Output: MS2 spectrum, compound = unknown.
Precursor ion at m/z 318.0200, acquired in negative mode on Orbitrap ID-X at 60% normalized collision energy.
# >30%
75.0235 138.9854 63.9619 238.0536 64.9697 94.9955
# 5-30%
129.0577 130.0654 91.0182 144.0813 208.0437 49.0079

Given [M-H]-, one obtains M = 318.0200 + 1.0073 = 319.0273 Da.
5 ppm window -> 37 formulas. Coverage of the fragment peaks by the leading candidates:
C9H16F2NO3PS2 -1.4 ppm, 88%
C11H14NO6PS -2.1 ppm, 100%
C12H15FNO2PS2 +2.2 ppm, 87%
C12H14ClNO5S -2.6 ppm, 100%
C11H11F2N3O2S2 +3.8 ppm, 87%
C12H14ClNO5S and C11H14NO6PS tie on the fragments. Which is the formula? C12H14ClNO5S (-2.6 ppm, RDBE 6).
Assign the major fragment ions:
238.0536 C11H12NO3S-, loss of CHClO2
208.0437 C10H10NO2S-, loss of C2H3ClO3
138.9854 C6H3O2S-, loss of C6H10ClNO3
91.0182 C6H3O-, loss of C6H10ClNO4S
75.0235 C6H3-, loss of C6H10ClNO5S
64.9697 HO2S-, loss of C12H12ClNO3
63.9619 O2S-, loss of C12H13ClNO3
49.0079 C4H-, loss of C8H12ClNO5S
These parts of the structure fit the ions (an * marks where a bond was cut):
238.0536 *c1ccc(S(=O)(=O)NCC2(C)COC2)cc1*
Structure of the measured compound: 2-chloro-4-{[(3-methyloxetan-3-yl)methyl]sulfamoyl}benzoic acid, C12H14ClNO5S, O=S(=O)(NCC1(C)COC1)c1ccc(C(=O)O)c(Cl)c1.
